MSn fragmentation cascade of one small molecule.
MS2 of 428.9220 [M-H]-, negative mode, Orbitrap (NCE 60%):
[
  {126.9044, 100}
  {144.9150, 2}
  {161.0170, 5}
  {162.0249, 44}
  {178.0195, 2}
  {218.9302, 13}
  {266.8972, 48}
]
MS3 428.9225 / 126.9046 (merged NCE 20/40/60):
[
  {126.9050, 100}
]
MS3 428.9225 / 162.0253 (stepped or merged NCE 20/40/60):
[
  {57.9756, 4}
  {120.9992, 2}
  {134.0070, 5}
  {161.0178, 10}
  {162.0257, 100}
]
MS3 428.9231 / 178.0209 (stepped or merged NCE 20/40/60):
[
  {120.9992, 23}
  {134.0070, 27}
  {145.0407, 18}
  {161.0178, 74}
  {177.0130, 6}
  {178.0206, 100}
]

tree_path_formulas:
C14H10IN2O2S2-, minus C14H10N2O2S2 gives I-
C14H10IN2O2S2-, minus C6H4IO2S gives C8H6N2S-
So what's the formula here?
C14H11IN2O2S2
Proposed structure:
Cc1cccc2sc(NS(=O)(=O)c3ccc(I)cc3)nc12
